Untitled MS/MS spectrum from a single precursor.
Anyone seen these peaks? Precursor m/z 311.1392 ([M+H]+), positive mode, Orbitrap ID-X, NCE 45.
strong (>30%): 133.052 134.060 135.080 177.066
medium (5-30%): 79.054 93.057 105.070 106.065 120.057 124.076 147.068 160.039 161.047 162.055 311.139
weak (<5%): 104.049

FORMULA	C18H18N2O3
SMILES	COc1ccc(CCNC(=O)c2cc3nc(C)ccc3o2)cc1
